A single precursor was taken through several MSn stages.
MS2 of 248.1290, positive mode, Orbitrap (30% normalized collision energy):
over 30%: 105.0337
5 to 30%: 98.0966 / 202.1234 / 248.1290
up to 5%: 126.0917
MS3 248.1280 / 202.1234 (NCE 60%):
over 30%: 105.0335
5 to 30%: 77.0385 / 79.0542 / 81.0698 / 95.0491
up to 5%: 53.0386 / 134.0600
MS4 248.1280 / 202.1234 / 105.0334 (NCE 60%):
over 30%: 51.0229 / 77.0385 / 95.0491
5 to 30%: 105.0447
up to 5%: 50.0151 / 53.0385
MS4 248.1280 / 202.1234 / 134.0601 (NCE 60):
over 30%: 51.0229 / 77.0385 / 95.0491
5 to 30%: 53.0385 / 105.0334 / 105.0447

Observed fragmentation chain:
C14H18NO3+, minus CH2O2 gives C13H16NO+, minus C6H11N gives C7H5O+
C14H18NO3+, minus CH2O2 gives C13H16NO+, minus C5H8 gives C8H8NO+
Which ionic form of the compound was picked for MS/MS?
[M+H]+
Which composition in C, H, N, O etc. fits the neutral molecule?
C14H17NO3
Putative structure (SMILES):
CC1(C(=O)O)CCN(C(=O)c2ccccc2)CC1
